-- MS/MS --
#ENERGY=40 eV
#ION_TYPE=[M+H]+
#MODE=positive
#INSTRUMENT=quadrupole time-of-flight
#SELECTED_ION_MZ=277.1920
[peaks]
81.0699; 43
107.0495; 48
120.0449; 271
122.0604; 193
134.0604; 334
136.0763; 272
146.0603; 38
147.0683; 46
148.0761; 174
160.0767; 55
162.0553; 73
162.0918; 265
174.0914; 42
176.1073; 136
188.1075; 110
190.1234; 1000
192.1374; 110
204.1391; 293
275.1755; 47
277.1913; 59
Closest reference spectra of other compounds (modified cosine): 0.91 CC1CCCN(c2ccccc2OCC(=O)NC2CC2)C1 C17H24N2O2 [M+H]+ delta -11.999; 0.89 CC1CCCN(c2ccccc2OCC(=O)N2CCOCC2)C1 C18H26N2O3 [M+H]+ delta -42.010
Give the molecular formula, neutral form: C16H24N2O2
Interpreted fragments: 204.1391 C13H18NO+, 190.1234 C12H16NO+, 136.0763 C8H10NO+, 134.0604 C8H8NO+, 120.0449 C7H6NO+
Propose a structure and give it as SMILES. C1CC(C)CN(c2ccccc2OCC(=O)NCC)C1
